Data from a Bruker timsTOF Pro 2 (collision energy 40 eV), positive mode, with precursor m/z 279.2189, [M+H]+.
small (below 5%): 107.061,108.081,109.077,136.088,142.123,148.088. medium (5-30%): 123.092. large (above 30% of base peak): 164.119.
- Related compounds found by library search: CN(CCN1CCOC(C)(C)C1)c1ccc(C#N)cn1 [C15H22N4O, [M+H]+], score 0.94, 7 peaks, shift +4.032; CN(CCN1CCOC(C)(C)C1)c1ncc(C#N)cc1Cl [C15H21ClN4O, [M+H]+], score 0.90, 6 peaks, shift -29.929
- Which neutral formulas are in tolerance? C12H27FN4O2 (-0.6 ppm), C13H31N2O2P (-2.5 ppm), C15H26N4O (+3.5 ppm), C12H30N4OS (-8.7 ppm); 7 CHNOPSFCl formulas within 10 ppm
- From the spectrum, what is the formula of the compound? C15H26N4O
- Ion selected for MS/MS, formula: C15H27N4O+
- SMILES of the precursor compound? n1c(C)cc(C)nc1N(C)CCN1CCOC(C)(C)C1
